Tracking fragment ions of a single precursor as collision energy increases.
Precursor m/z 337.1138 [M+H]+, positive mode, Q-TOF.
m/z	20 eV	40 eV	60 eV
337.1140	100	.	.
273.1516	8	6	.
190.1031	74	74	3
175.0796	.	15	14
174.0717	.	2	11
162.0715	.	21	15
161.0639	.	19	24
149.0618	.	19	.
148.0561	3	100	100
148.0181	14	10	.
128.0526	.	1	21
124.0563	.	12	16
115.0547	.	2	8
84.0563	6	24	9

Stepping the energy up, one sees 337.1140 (C15H18FN4O2S+) lose its lead to 148.0561 (C9H7FN+).
{"formula": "C15H17FN4O2S", "smiles": "Cn1cc(S(=O)(=O)N2CC3(CCCC3)c3cccc(F)c32)nn1"}
